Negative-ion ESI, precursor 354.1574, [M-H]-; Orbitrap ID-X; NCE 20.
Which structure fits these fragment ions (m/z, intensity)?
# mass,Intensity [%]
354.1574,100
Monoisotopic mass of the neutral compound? 355.1644. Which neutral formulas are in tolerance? C18H21N5O3 (+0.7 ppm), C18H29NO2S2 (+2.0 ppm), C13H22ClN9O (+3.1 ppm), C15H28ClF2N3S (-3.9 ppm), C13H21F4N5O2 (+4.3 ppm); 23 CHNOPSFCl formulas within 5 ppm. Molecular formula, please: C18H21N5O3.
